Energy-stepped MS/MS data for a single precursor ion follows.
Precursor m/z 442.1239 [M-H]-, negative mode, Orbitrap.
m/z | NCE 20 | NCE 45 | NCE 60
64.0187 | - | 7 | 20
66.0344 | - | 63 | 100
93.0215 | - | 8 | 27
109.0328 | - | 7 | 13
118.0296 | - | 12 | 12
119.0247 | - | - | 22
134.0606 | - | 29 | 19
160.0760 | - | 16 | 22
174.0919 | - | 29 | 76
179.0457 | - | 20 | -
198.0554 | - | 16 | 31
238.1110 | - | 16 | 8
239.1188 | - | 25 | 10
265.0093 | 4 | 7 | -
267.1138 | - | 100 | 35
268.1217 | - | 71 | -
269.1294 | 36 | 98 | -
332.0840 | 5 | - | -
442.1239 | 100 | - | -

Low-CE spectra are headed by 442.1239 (C22H21FN3O4S-); high-CE spectra are headed by 66.0344 (C4H4N-).
fragments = 269.1294 C16H17N2O2-, 268.1217 C16H16N2O2-, 267.1138 C16H15N2O2-, 239.1188 C15H15N2O-, 174.0919 C11H12NO-, 160.0760 C10H10NO-, 134.0606 C8H8NO-, 93.0215 C5H3NO-
formula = C22H22FN3O4S
smiles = O(C)c1ccc(CN(C(=O)c2cc(S(=O)(=O)Nc3ccccc3F)c[nH]2)C2CC2)cc1
